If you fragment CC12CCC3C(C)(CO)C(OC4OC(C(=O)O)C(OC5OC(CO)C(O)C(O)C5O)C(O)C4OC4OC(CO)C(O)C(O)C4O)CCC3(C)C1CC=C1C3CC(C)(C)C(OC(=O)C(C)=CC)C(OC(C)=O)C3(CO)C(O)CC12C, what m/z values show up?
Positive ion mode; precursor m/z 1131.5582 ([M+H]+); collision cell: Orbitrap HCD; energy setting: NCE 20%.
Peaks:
mz,intensity,formula
83.049,388,C5H7O+
121.101,183,C9H13+
141.018,137,C6H5O4+
145.049,178,C6H9O4+
211.148,172,
229.159,134,
405.315,489,
417.316,405,
423.326,541,
435.326,999,
453.336,542,
465.336,226,
487.358,127,
495.346,308,C32H47O4+
505.367,944,
513.357,344,C32H49O5+
